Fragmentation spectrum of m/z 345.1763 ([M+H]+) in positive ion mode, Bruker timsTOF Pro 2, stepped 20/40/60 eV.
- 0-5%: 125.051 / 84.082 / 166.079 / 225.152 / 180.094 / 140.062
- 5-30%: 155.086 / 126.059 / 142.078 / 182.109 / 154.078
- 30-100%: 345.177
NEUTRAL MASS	344.1682
FORMULA	C15H25FN4O2S
RDBE	5
GROUPS	sulfonamide, pyrrolidine, pyrimidine, aryl fluoride
SMILES	CCCCS(=O)(=O)N1CCC(CNc2ncnc(CC)c2F)C1
